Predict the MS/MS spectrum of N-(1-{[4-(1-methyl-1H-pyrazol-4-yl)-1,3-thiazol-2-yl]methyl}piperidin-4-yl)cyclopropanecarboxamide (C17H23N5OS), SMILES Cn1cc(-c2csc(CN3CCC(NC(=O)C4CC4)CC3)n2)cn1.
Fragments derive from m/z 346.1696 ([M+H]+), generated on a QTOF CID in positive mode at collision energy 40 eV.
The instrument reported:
strong (>30%): 70.0658 113.1077 138.0251 138.0918 178.0438 181.1341
medium (5-30%): 69.0342 152.1075
weak (<5%): 82.0660 96.0812
Collision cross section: 185.6
